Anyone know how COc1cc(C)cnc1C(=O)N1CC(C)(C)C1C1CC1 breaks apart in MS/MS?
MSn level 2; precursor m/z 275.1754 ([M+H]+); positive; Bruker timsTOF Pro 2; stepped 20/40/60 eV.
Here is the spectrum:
65.0395   5 <C5H5+> / 92.0503   100 <C6H6N+> / 122.0606   25 <C7H8NO+> / 150.0555   80 <C8H8NO2+> / 168.0659   3 / 179.0824   96 <C9H11N2O2+> / 275.1761   5 <C16H23N2O2+>
Collision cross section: 164.2
